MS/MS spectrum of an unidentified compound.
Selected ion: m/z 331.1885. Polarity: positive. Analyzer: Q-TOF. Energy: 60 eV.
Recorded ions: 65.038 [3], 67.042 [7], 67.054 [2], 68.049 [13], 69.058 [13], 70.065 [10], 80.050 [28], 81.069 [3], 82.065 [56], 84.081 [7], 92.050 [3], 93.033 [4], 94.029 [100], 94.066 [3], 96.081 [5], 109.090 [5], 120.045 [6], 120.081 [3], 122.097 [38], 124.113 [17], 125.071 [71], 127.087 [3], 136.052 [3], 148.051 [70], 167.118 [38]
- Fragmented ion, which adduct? [M+H]+
- Molecular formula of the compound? C16H22N6O2
- Name: 3-[(1-cyclopropylpyrrolidin-3-yl)methyl]-1-{[3-(furan-2-yl)-1H-1,2,4-triazol-5-yl]methyl}urea
- Suggested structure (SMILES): O=C(NCc1nc(-c2ccco2)n[nH]1)NCC1CCN(C2CC2)C1
